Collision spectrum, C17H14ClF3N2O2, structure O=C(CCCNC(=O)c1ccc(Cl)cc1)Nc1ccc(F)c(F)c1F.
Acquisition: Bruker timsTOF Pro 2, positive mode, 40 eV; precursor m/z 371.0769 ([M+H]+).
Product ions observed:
	(110.9997 m/z, 0.17) [C6H4Cl+]
	(138.9948 m/z, 1.00) [C7H4ClO+]
	(146.0219 m/z, 0.02) [C6H3F3N+]
	(174.0165 m/z, 0.03) [C7H3F3NO+]
	(215.0801 m/z, 0.03)
	(216.0636 m/z, 0.03) [C10H9F3NO+]
CCS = 186.7
